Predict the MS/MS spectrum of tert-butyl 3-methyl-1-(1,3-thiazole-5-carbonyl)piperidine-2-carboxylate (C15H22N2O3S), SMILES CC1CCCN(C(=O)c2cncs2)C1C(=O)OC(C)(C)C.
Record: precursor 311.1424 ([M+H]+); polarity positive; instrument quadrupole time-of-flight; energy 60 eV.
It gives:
70.066:10 81.070:3 83.074:3 83.991:4 86.006:100 96.081:3 98.097:81 111.985:7 122.061:3 142.087:21
